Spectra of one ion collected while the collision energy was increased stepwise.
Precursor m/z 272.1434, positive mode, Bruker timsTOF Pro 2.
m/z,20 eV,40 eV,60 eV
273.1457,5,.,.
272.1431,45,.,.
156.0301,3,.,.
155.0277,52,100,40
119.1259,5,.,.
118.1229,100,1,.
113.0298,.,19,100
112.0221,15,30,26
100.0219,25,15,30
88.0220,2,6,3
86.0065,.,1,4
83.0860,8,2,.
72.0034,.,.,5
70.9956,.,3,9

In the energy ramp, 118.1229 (C6H16NO+) starts as the base peak and 113.0298 (C5H7NS+) ends as it.
{"adduct": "[M+H]+", "fragments": "155.0277 C6H7N2OS+, 118.1229 C6H16NO+, 113.0298 C5H7NS+, 112.0221 C5H6NS+, 100.0219 C4H6NS+", "formula": "C12H21N3O2S", "smiles": "Cc1ncc(CNC(=O)NC(CO)CC(C)C)s1"}
